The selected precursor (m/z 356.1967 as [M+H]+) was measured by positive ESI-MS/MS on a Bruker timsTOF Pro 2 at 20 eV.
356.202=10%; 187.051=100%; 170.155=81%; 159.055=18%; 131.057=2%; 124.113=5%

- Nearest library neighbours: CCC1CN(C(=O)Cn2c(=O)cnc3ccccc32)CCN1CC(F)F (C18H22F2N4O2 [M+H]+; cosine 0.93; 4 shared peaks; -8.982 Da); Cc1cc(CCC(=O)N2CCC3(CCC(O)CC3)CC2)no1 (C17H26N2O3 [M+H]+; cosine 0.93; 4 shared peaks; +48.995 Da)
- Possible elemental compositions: C20H25N3O3 (-0.5 ppm), C13H22FN9O2 (+3.9 ppm), C21H23F2N3 (+9.6 ppm); 44 CHNOPSFCl formulas within 10 ppm
- Identify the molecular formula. C20H25N3O3
- Translate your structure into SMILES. CCOC1CC(N(C)C(=O)Cn2c(=O)cnc3ccccc32)C12CCC2
